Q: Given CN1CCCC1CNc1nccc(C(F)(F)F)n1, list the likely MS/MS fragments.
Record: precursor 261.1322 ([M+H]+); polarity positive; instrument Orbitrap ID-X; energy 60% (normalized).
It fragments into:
[[98.097,1000]|[70.065,881]|[42.034,127]|[44.050,125]|[55.054,124]|[96.081,106]|[56.050,76]|[84.081,46]|[83.073,23]|[176.044,21]]
